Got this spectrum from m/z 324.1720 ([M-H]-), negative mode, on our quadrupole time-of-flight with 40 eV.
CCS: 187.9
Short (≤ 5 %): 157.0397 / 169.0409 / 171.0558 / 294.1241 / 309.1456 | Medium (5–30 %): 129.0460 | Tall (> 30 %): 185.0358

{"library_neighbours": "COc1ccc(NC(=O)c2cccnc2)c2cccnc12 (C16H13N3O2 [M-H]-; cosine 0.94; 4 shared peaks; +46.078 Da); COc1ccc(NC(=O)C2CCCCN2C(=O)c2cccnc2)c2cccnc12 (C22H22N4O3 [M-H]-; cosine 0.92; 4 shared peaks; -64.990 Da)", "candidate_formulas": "C19H23N3O2 (+0.8 ppm), C9H21F2N9O2 (+2.0 ppm), C16H27ClF3N (+2.7 ppm); 28 CHNOPSFCl formulas within 10 ppm", "formula": "C19H23N3O2", "groups": "amide; methoxy; tertiary amine; benzene ring; pyridine; piperidine", "smiles": "COc1ccc(NC(=O)C2CCN(C3CC3)CC2)c2cccnc12"}
